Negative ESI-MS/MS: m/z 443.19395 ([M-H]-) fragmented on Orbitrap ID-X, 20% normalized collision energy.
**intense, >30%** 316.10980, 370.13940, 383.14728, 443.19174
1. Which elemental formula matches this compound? C22H28N4O6
2. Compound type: Anthraquinones
3. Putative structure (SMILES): O=C1c2c(O)ccc(O)c2C(=O)c2c(NCCNCCO)ccc(NCCNCCO)c21
4. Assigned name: mitoxantrone
